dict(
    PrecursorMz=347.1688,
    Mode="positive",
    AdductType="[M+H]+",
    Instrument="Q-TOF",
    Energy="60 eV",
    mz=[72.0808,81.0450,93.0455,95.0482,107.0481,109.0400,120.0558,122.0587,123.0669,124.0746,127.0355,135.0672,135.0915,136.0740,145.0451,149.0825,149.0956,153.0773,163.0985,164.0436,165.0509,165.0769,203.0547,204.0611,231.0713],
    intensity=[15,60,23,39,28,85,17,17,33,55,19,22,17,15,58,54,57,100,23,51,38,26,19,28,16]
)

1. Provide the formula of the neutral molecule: C18H20F2N4O
2. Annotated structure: c1(C2CC(O)CN2c2cc(NCC3CC3)ncn2)ccc(F)c(F)c1
